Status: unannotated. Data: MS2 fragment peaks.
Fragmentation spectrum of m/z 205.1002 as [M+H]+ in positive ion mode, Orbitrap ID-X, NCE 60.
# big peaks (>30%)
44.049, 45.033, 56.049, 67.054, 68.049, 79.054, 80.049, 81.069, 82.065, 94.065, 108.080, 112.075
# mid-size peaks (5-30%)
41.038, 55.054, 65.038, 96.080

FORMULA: C8H16N2O2S
SMILES: N=S1(=O)CCC2(CC1)CNCCO2
